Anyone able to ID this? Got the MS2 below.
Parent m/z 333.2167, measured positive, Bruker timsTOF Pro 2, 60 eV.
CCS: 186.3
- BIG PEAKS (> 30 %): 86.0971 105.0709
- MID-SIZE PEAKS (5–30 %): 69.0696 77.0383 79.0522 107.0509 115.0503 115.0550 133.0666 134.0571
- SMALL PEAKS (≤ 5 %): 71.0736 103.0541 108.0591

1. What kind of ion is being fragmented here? [M+H]+
2. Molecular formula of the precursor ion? C19H29N2O3+
3. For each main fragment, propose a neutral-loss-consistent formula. 133.0666 C9H9O+, 105.0709 C8H9+, 86.0971 C5H12N+
4. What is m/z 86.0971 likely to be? C5H12N+
5. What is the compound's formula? C19H28N2O3
6. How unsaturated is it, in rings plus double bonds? 7
7. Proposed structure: CCOc1ccc(C2CC2NC(=O)C(NC(C)=O)C(C)(C)C)cc1
